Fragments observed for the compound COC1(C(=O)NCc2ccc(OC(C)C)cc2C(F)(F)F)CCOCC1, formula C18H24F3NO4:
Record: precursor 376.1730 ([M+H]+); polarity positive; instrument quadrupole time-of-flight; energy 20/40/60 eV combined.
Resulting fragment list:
115.076 | 2 <C6H11O2+>; 125.040 | 3; 127.036 | 3 <C7H5F2+>; 175.037 | 100 <C8H6F3O+>; 217.084 | 16 <C11H12F3O+>; 314.137 | 11 <C16H19F3NO2+>; 344.147 | 7 <C17H21F3NO3+>; 376.174 | 5 <C18H25F3NO4+>
CCS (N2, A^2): 187.2
